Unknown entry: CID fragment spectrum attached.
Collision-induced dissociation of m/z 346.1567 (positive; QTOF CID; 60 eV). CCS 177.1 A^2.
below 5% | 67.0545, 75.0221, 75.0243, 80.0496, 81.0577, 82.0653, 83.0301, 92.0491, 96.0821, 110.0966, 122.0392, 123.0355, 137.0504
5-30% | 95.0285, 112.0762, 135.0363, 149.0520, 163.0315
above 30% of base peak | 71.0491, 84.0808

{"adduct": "[M+H]+", "formula": "C18H20FN3O3", "smiles": "O=C(C1CCCO1)N1CCCC(c2nc(-c3ccc(F)cc3)no2)C1"}
